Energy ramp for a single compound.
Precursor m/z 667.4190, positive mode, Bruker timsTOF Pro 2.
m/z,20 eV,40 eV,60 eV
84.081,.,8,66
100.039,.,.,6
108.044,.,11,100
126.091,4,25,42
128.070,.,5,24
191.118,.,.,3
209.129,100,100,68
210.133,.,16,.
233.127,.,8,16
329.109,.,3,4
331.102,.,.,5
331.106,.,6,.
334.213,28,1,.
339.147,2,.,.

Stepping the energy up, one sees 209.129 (C11H17N2O2+) lose its lead to 108.044 (C6H6NO+).
Ion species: [2M+H]+. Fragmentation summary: 334.213 C18H28N3O3+, 233.127 C13H17N2O2+, 209.129 C11H17N2O2+, 128.070 C6H10NO2+, 126.091 C7H12NO+, 108.044 C6H6NO+, 84.081 C5H10N+. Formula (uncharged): C18H27N3O3. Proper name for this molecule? 1-(2-{5-[(3R)-3-methoxypyrrolidine-1-carbonyl]-1-methyl-1H-pyrrol-2-yl}piperidin-1-yl)ethan-1-one. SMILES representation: COC1CCN(C(=O)c2ccc(C3CCCCN3C(C)=O)n2C)C1.
